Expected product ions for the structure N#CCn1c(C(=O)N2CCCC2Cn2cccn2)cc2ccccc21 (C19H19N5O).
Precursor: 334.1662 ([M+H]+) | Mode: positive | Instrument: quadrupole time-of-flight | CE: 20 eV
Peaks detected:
medium (5 to 30%): [178.0989	183.0562	334.1671]
large (over 30%): [266.1300]
Collision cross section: 176.4
